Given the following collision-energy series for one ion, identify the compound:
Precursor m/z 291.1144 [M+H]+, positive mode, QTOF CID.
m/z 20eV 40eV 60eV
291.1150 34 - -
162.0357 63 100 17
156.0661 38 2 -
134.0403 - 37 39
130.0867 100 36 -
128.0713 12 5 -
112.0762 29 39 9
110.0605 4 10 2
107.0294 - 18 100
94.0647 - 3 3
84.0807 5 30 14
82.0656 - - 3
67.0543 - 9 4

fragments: 162.0357 C9H5FNO+, 156.0661 C7H10NO3+, 134.0403 C8H5FN+, 130.0867 C6H12NO2+, 128.0713 C6H10NO2+, 112.0762 C6H10NO+, 110.0605 C6H8NO+, 84.0807 C5H10N+
formula: C15H15FN2O3
name: 1-(5-fluoro-1H-indole-2-carbonyl)piperidine-4-carboxylic acid
smiles: O=C(O)C1CCN(C(=O)c2cc3cc(F)ccc3[nH]2)CC1
